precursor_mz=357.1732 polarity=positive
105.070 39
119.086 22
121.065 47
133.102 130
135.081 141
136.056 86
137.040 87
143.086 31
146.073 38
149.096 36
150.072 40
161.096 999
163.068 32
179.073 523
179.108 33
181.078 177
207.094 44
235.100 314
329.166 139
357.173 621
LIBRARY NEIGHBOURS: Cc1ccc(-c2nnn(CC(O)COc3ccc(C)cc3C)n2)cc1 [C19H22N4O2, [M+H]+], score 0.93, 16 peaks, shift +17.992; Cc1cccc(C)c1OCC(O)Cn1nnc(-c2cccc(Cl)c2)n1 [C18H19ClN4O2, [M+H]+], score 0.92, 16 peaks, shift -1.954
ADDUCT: [M+H]+
FORMULA: C19H21FN4O2
SMILES: Cc1cc(-c2nnn(CC(O)COc3c(C)cccc3C)n2)ccc1F
INSTRUMENT: Bruker timsTOF Pro 2
COLLISION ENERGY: 20 eV
CCS: 191.5
